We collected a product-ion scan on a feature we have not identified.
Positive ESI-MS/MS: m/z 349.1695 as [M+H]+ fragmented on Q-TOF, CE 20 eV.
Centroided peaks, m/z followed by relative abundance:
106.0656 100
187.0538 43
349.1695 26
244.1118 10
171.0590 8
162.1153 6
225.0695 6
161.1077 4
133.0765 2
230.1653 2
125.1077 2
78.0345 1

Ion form [M+H]+; neutral M computed as 349.1695 - 1.0073 = 348.1622.
Note: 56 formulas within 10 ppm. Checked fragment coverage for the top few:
C15H18F2N8 -0.1 ppm, 100%
C17H24N4O2S +0.7 ppm, 100%
C10H24N10S2 -1.3 ppm, 99%
C15H29N2O3PS -4.1 ppm, 100%
The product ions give C17H24N4O2S and C15H18F2N8 the same support; formula: C17H24N4O2S (+0.7 ppm, RDBE 8).
Main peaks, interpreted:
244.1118 C10H18N3O2S+, loss of C7H7N
225.0695 C10H13N2O2S+, loss of C7H12N2
187.0538 C7H11N2O2S+, loss of C10H14N2
171.0590 C7H11N2OS+, loss of C10H14N2O
162.1153 C10H14N2+, loss of C7H11N2O2S
161.1077 C10H13N2+, loss of C7H12N2O2S
106.0656 C7H8N+, loss of C10H17N3O2S
The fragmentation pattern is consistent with c1(C)nn(CC)c(C)c1S(=O)(=O)N(C1CC1)C(C)c1ccccn1, formula C17H24N4O2S.
